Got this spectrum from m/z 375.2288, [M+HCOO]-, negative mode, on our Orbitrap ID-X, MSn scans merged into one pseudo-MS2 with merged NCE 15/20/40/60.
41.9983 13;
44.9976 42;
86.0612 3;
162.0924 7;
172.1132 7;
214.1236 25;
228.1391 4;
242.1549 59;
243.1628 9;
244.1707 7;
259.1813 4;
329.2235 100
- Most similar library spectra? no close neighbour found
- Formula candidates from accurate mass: C20H30N2O2 (-0.4 ppm), C10H28F2N8O2 (+0.8 ppm), C15H30F4N2O (+3.5 ppm), C17H31FN2O3 (-3.9 ppm), C13H27FN8O (+4.3 ppm); 7 CHNOPSFCl formulas within 5 ppm
- Based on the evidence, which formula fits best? C20H30N2O2
- Identify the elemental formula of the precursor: C21H31N2O4-
- Which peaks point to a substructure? 41.9983 = cyanate
- Elucidated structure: CC(C)NC(=O)C1(c2ccc(NC(=O)C(C)C)cc2)CCCCC1
